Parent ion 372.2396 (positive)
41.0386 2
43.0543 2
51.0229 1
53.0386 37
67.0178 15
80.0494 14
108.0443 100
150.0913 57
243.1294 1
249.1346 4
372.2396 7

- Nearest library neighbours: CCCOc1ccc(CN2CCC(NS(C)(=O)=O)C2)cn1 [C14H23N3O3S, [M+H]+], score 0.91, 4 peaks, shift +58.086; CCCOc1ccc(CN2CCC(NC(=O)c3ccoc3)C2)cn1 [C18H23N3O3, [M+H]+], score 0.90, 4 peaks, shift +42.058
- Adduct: [M+H]+
- Which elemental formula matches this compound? C20H29N5O2
- Main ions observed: 150.0913 C9H12NO+; 108.0443 C6H6NO+; 67.0178 C4H3O+
- Inferred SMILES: c1(C(=O)N2CC(CNC(C)=O)C(c3cncn3C)C2)ccn(C(C)C)c1C
- Instrument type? Orbitrap ID-X, MSn scans merged into one pseudo-MS2
- Energy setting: merged NCE 20/30/40/60
